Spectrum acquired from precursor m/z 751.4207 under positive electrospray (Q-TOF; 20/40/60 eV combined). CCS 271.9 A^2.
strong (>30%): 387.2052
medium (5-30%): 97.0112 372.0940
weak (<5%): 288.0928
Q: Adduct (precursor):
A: [2M+Na]+
Q: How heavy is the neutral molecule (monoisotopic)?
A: 364.2151
Q: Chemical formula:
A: C23H28N2O2
Q: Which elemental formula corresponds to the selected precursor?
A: C46H56N4NaO4+
